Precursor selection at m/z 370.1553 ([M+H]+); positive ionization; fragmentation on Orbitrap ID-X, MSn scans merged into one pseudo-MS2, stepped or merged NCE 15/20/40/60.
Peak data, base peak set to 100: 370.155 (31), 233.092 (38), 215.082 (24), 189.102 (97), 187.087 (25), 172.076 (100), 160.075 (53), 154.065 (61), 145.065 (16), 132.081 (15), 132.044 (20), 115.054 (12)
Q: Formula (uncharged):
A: C20H20FN3O3
Q: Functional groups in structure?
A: lactam, methoxy, urea, benzene ring, pyrrolidine, aryl fluoride
Q: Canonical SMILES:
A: COc1cc(F)cc(CNC(=O)N2CCC3(C2)C(=O)Nc2ccccc23)c1
